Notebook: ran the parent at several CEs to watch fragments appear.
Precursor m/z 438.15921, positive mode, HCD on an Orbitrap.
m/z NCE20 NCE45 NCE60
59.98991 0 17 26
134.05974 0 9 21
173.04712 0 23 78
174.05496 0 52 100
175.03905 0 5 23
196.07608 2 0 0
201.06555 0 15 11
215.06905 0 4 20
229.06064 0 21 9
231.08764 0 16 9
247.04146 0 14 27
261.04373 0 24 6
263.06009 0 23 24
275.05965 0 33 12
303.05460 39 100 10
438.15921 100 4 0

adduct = [M+H]+
formula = C22H23N5O3S
smiles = COc1cccc2cc(-c3nnc(SCC(=O)Nc4ccccc4C(C)C)n3N)oc12
